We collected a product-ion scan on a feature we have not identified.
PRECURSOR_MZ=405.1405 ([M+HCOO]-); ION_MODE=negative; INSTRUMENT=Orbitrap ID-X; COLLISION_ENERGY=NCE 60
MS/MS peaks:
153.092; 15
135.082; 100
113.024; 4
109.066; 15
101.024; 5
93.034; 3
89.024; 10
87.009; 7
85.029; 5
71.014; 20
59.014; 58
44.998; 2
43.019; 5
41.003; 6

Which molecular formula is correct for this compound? C16H24O9
SMILES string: CC1CCC2C(C(=O)O)=COC(OC3OC(CO)C(O)C(O)C3O)C12
